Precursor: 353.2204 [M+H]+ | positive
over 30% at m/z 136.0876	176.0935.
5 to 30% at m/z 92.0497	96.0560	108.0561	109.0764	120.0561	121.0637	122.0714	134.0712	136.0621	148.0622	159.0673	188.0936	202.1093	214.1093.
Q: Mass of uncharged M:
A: 352.2124
Q: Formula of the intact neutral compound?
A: C18H24N8
Q: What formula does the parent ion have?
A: C18H25N8+
Q: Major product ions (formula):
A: 188.0936 C9H10N5+; 176.0935 C8H10N5+; 136.0876 C7H10N3+; 136.0621 C5H6N5+; 121.0637 C6H7N3+
Q: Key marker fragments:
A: 136.0621 = protonated adenine
Q: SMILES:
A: CC(C)n1cnnc1C1CCCN(c2ncnc3c2ncn3C2CC2)C1
Q: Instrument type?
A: Bruker timsTOF Pro 2
Q: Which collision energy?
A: 60 eV
Q: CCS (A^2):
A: 185.1
